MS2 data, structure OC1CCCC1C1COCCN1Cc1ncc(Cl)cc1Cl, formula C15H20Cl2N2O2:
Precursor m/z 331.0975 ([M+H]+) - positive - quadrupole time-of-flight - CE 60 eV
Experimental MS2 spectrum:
159.972 <100> C6H4Cl2N+
123.995 <58> C6H3ClN+
125.003 <33>
85.053 <15> C4H7NO+
132.961 <11>
173.988 <10> C7H6Cl2N+
100.076 <8> C5H10NO+
174.992 <7>
91.055 <6> C7H7+
147.972 <6> C5H4Cl2N+
77.039 <6> C6H5+
138.011 <5> C7H5ClN+
Ion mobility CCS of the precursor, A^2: 173.8
